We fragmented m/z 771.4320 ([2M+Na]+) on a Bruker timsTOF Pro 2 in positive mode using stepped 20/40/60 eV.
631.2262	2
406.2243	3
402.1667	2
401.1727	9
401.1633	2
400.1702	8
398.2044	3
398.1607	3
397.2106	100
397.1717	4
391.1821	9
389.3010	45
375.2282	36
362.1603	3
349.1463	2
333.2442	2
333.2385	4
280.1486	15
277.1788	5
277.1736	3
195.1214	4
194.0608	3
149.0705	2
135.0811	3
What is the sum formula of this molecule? C21H30N2O4
Canonical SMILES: CCOc1ccc(C2CC2NC(=O)N2CCOC3(CCOCC3)CC2)cc1
